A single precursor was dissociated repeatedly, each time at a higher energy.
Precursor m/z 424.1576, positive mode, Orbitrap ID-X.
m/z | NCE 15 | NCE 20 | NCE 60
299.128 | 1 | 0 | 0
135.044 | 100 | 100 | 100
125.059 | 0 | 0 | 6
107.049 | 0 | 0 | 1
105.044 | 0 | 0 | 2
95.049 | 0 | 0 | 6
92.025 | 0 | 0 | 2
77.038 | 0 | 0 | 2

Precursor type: [M+H]+. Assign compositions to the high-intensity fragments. 135.044 C8H7O2+. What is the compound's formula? C24H25NO4S. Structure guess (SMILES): COc1ccc(C(=O)CC(Sc2ccccc2N)c2ccc(OC)c(OC)c2)cc1.
